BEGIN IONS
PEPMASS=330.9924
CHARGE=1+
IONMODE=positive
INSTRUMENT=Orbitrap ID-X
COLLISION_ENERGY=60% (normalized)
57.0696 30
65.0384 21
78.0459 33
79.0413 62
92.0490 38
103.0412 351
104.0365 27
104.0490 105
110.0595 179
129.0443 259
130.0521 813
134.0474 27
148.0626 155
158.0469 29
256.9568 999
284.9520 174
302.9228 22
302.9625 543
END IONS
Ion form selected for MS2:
[M+H]+
Formula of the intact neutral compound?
C11H11IN2O2
2D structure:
CCOC(=O)c1nc2ccc(C)cn2c1I
